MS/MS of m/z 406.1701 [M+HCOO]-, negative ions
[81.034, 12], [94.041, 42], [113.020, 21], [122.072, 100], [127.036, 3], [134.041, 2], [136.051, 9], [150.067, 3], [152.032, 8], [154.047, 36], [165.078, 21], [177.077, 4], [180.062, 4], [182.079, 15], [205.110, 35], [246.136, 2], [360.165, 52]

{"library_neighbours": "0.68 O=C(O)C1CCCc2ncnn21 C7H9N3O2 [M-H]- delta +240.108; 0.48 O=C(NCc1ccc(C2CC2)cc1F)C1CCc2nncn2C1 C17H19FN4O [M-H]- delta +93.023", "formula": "C18H21F2N5O", "fragments": "360.165 C18H20F2N5O-, 205.110 C10H13N4O-, 182.079 C10H10F2N-, 165.078 C7H9N4O-, 154.047 C8H6F2N-, 122.072 C6H8N3-, 113.020 C6H3F2-, 94.041 C4H4N3-", "neutral_losses": "CH2O2 (formic acid from the adduct) to 360.165", "smiles": "O=C(NCC1CN(Cc2ccc(F)c(F)c2)C1)C1CCc2nncn2C1", "instrument": "Bruker timsTOF Pro 2", "collision_energy": "40 eV", "ccs": "196.6"}
